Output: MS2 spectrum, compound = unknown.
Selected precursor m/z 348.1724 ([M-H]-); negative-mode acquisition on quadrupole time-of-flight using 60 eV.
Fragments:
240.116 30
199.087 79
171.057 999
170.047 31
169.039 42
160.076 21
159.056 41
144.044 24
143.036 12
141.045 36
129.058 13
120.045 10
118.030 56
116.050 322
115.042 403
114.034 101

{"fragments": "199.087 C12H11N2O-; 171.057 C10H7N2O-; 159.056 C9H7N2O-; 141.045 C9H5N2-; 118.030 C7H4NO-; 116.050 C8H6N-; 115.042 C8H5N-; 114.034 C8H4N-", "formula": "C21H23N3O2", "groups": "amide; methoxy; aniline nitrogen; benzene ring; indole; pyrrolidine", "smiles": "c1c(C(=O)NCC2CCN(c3ccccc3OC)C2)ccc2cc[nH]c12"}
